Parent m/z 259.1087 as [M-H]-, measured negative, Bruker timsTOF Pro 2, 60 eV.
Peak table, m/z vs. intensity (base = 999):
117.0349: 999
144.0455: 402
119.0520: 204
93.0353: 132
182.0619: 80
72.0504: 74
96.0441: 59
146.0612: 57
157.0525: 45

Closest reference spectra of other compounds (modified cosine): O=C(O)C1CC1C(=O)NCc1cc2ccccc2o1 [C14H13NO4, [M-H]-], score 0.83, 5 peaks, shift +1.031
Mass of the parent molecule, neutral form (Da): 260.1161
Assigned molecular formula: C14H16N2O3
Fragmentation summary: 144.0455 C9H6NO-; 119.0520 C8H7O-; 117.0349 C8H5O-
Neutral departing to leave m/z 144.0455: C5H9NO2
Structure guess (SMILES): O=C(NCc1cc2ccccc2o1)C1CC(O)CN1
